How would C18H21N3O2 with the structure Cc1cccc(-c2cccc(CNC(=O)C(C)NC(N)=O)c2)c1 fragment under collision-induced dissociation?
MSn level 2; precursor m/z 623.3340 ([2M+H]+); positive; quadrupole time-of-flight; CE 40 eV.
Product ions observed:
DOMINANT [over 30%]:
181.102 [C14H13+] 198.128 [C14H16N+] 269.166 [C17H21N2O+]
INTERMEDIATE [5 to 30%]:
115.049 [C4H7N2O2+] 224.139 295.145 [C18H19N2O2+]
MINOR [up to 5%]:
312.170 [C18H22N3O2+]
